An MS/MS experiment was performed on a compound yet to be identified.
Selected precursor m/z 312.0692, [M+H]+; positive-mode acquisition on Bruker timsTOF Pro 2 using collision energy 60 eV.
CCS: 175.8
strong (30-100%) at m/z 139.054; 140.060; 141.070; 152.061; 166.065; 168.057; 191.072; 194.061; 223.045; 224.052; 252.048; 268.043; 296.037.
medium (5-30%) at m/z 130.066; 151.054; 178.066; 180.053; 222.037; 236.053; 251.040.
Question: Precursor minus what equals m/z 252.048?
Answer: C2H4O2
Question: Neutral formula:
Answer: C17H13NO3S
Question: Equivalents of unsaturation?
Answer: 12
Question: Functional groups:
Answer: carboxylic acid; methoxy; benzene ring; thiazole
Question: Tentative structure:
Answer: COc1ccc(C=Cc2ncc(C(=O)O)s2)c2ccccc12
